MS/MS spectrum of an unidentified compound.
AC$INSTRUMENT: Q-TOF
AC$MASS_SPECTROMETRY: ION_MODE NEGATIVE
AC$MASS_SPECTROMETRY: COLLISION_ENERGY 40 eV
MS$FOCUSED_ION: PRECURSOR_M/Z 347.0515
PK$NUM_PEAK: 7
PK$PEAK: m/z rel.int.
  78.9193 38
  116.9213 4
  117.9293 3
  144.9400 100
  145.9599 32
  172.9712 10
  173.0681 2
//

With [M-H]- as the ion type, we get M = 347.0515 + 1.0073 = 348.0588.
Elemental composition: C15H17BrN4O, +0.6 ppm, RDBE 9.
Major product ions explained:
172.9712 C5H6BrN2-, loss of C10H10N2O
144.9400 C3H2BrN2-, loss of C12H14N2O
78.9193 Br-, loss of C15H16N4O; bromide
Pieces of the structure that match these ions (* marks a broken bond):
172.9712 *c1c(Br)cnn1CC
144.9400 *c1c(Br)cnn1*
Matched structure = 4-bromo-N-[cyclopropyl(pyridin-3-yl)methyl]-1-ethyl-1H-pyrazole-5-carboxamide, C15H17BrN4O, C(=O)(NC(c1cccnc1)C1CC1)c1c(Br)cnn1CC
